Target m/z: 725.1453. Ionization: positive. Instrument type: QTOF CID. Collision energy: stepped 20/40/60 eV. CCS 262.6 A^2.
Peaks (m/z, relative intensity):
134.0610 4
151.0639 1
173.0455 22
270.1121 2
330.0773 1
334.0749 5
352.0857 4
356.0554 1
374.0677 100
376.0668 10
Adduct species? [2M+Na]+. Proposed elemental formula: C16H17NO6S. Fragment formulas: 374.0677 C16H17NNaO6S+; 134.0610 C8H8NO+. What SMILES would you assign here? COc1ccc(OC)c(S(=O)(=O)Nc2ccc(C)cc2C(=O)O)c1.
